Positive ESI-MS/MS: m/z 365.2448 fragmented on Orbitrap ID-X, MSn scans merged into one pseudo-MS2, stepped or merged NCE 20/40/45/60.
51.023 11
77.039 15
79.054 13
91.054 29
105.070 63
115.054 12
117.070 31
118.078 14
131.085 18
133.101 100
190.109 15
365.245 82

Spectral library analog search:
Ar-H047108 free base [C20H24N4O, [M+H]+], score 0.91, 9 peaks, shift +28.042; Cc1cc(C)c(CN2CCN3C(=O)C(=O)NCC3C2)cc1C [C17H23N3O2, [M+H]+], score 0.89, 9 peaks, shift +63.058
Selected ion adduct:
[M+H]+
Neutral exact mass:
364.2375
Top-ranked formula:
C21H28N6
What's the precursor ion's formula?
C21H29N6+
Peak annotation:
133.101 C10H13+, 117.070 C9H9+, 105.070 C8H9+
Interpret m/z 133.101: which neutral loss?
C11H16N6
Which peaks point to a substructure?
91.054 = benzyl/tropylium, 77.039 = phenyl
Write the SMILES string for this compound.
CCc1nnc2cc(N3CCN(Cc4ccc(C(C)C)cc4)CC3)cnn12
